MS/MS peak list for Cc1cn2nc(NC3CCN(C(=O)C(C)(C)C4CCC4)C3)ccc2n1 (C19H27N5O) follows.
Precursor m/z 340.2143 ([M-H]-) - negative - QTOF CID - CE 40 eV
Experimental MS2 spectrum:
| mass/charge | Relative intensity |
| ----- | ----- |
| 105.047 | 42 |
| 131.049 | 196 |
| 132.057 | 707 |
| 140.108 | 83 |
| 147.068 | 688 |
| 172.075 | 100 |
| 186.091 | 179 |
| 187.099 | 1000 |
| 199.099 | 291 |
| 214.074 | 43 |
| 312.183 | 512 |
| 340.215 | 157 |
